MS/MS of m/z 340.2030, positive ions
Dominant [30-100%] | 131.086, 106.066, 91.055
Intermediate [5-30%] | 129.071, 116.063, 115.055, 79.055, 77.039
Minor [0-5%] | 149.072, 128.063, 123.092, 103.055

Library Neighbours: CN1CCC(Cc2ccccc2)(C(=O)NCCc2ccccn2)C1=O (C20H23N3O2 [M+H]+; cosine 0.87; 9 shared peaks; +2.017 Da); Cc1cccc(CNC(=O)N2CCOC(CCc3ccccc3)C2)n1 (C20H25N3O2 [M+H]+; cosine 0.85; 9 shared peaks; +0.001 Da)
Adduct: [M+H]+
Candidate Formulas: C20H25N3O2 (+3.1 ppm), C17H29N3O2S (-6.9 ppm), C14H30ClN3O4 (+9.6 ppm); 27 CHNOPSFCl formulas within 10 ppm
Formula: C20H25N3O2
Precursor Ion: C20H26N3O2+
Rdbe: 10
Smiles: Cc1cccnc1CNC(=O)N(CCO)C1CCCc2ccccc21
Instrument: Bruker timsTOF Pro 2
Collision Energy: 60 eV
Ccs: 183.1
